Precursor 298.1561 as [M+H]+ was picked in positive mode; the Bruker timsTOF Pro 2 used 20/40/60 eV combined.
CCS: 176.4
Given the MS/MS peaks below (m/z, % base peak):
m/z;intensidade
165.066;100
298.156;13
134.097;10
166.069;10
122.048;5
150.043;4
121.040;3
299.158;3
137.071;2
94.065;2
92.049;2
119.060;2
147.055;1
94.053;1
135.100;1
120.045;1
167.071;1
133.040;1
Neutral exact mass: 297.1477
Ion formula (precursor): C17H20N3O2+
Main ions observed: 165.066 C8H9N2O2+; 150.043 C7H6N2O2+; 134.097 C9H12N+; 122.048 C6H6N2O+; 121.040 C6H5N2O+
Determine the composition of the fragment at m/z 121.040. C6H5N2O+
If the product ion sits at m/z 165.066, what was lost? C9H11N
Composition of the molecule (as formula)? C17H19N3O2
How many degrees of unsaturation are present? 10
Detected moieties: urea, benzene ring, pyridine
Identified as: N-(1,4-dimethyl-6-oxo-1,6-dihydropyridin-3-yl)-1,2,3,4-tetrahydroisoquinoline-2-carboxamide
Give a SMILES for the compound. Cc1cc(=O)n(C)cc1NC(=O)N1CCc2ccccc2C1
